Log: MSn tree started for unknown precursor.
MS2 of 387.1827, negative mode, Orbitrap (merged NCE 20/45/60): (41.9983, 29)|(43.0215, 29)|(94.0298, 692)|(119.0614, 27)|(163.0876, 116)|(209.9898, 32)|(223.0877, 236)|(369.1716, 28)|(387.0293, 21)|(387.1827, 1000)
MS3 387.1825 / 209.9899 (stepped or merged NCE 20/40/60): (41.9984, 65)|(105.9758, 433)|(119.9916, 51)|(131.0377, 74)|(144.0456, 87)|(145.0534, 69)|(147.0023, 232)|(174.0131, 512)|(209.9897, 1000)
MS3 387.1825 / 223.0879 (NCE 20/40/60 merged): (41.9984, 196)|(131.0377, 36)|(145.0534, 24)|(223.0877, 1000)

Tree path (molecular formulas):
C23H23N4O2-, minus C9H12N2O gives C14H11N2O-
Which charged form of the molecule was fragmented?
[M-H]-
Which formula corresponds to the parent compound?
C23H24N4O2
SMILES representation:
Cc1ccc(Cc2ccccn2)cc1NC(=O)c1cncc(N2CCOCC2)c1
